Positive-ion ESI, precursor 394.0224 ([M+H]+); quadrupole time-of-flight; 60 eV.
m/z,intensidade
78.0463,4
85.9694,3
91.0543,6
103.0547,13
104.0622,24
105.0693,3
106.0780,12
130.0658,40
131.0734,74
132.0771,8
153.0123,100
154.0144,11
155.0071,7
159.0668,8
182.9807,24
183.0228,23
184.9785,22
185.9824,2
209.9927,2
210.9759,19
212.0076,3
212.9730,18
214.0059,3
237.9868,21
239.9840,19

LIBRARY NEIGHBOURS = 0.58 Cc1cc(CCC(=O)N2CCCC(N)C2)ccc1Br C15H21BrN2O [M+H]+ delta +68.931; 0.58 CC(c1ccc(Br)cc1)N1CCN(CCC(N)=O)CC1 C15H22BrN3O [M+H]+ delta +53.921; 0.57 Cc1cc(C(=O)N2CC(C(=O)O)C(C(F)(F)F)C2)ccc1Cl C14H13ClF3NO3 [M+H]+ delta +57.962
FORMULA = C16H16BrN3O2S
PRECURSOR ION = C16H17BrN3O2S+
FRAGMENTS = 153.0123 C6H5N2OS+, 131.0734 C9H9N+, 130.0658 C9H8N+
DIAGNOSTIC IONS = 91.0543 = benzyl/tropylium
SMILES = Cc1ccc2c(c1Br)CN(C(=O)Nc1nc3c(s1)COCC3)C2
